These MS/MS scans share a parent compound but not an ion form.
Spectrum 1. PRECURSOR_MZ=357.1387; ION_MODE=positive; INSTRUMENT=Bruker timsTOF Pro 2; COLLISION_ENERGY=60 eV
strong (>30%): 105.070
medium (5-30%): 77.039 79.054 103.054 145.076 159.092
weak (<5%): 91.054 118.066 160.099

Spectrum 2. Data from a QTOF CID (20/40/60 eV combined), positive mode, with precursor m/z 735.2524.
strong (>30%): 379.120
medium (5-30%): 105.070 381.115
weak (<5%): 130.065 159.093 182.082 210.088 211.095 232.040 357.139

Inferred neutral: 356.1314 from 357.1387 as [M+H]+, 356.1316 from 735.2524 as [2M+Na]+
- Neutral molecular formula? C18H20N4O2S
- Assigned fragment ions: from the [2M+Na]+ precursor, 379.120 C18H20N4NaO2S+; 105.070 C8H9+
- Any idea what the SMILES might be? Cc1ccc(CS(=O)(=O)Cc2nnnn2-c2c(C)cccc2C)cc1
